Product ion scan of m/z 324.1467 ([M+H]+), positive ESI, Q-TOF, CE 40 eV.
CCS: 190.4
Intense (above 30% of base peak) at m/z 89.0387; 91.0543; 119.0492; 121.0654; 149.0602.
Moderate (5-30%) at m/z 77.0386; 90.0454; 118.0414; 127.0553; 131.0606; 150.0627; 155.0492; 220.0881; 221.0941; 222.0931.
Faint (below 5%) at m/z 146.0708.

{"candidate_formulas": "C17H17N5O2 (+3.7 ppm), C14H27ClNO3P (-7.1 ppm), C15H27Cl2NO2 (-7.6 ppm), C16H21NO6 (+7.8 ppm); 33 CHNOPSFCl formulas within 10 ppm", "formula": "C17H17N5O2", "smiles": "COCc1cccc(C(=O)Nc2ccc(C)c(-n3cnnn3)c2)c1"}
